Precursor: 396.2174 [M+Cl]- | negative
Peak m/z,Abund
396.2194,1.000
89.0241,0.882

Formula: C19H31N5O2
Rdbe: 7
Smiles: O=C(NC1CCOC2(CCCCC2)C1)N1CCCC(Cn2ccnn2)C1
Instrument: Orbitrap ID-X
Collision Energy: NCE 15/20/60 merged
